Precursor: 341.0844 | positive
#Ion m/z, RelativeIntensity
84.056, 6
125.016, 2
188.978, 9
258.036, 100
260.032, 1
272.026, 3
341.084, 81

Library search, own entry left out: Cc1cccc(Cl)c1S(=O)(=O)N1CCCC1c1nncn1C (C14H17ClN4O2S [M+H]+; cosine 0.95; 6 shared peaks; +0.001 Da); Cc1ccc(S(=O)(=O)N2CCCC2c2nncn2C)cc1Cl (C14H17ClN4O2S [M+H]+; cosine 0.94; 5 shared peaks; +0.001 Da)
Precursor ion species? [M+H]+
Anyone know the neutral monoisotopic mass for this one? 340.0761
Top-ranked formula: C14H17ClN4O2S
Annotate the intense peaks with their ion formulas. 258.036 C11H13ClNO2S+; 188.978 C7H6ClO2S+; 84.056 C3H6N3+
functional_groups: sulfonamide, benzene ring, pyrrolidine, aryl chloride
Propose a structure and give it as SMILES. Cc1cc(Cl)ccc1S(=O)(=O)N1CCCC1c1nncn1C
Instrument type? Bruker timsTOF Pro 2
Collision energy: 20 eV
